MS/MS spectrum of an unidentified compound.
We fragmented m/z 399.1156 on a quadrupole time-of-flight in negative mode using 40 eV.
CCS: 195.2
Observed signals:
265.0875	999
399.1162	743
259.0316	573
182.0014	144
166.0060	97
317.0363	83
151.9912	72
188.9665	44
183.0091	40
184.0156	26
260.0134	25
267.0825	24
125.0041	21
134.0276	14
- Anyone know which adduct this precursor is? [M-H]-
- Molecular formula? C18H25ClN2O4S
- Inferred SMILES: O=C(COC1CCCCC1)Nc1ccc(Cl)c(S(=O)(=O)N2CCCC2)c1
